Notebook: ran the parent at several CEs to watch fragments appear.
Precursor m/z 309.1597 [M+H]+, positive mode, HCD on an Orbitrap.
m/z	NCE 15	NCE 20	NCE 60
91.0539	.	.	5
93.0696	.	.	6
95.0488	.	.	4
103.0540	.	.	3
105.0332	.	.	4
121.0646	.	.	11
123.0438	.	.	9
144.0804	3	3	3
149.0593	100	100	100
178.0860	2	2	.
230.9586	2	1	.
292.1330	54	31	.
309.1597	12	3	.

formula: C19H20N2O2
class: Organoheterocyclic compounds > Indoles and derivatives > Tryptamines and derivatives
smiles: c1ccc2c(CCNCc3ccc4c(c3)OCCO4)c[nH]c2c1
